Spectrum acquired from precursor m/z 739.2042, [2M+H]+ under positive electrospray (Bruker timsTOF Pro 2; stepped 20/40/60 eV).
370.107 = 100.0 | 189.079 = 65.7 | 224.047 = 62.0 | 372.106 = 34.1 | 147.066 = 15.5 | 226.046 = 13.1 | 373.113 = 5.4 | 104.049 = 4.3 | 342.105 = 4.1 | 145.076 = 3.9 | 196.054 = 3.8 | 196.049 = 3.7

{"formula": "C18H16ClN5O2", "fragments": "370.107 C18H17ClN5O2+, 224.047 C11H11ClNO2+, 147.066 C7H7N4+, 104.049 C7H6N+", "groups": "amide; benzene ring; aryl chloride", "smiles": "CC(C(=O)N1CCOc2c(Cl)cccc21)n1nnc(-c2ccccc2)n1"}
